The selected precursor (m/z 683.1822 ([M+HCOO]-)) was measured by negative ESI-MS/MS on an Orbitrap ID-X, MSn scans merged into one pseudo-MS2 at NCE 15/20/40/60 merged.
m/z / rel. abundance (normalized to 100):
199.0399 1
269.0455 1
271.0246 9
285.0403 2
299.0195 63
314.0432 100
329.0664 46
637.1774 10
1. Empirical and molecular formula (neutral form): C29H34O16
2. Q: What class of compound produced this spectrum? Phenylpropanoids and polyketides > Flavonoids
3. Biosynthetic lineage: Shikimates and Phenylpropanoids / Flavonoids / Flavonols
4. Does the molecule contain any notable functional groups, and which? phenol; alcohol; methoxy; glycoside; benzene ring
5. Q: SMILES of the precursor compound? COc1cc(O)c2c(=O)c(OC3OC(COC4OC(C)C(O)C(O)C4O)C(O)C(O)C3O)c(-c3ccc(OC)c(O)c3)oc2c1
6. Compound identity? Ombuoside
